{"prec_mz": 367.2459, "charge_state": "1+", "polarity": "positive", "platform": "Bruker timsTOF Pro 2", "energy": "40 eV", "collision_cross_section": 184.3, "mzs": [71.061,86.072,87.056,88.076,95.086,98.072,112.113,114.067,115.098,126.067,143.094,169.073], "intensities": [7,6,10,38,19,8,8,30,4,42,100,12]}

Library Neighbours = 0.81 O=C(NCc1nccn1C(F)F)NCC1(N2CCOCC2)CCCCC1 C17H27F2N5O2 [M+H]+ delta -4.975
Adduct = [M+H]+
Formula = C17H30N6O3
Precursor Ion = C17H31N6O3+
Name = 3-{[3-(dimethylamino)-1,2,4-oxadiazol-5-yl]methyl}-1-{[1-(morpholin-4-yl)cyclohexyl]methyl}urea
Smiles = CN(C)c1noc(CNC(=O)NCC2(N3CCOCC3)CCCCC2)n1
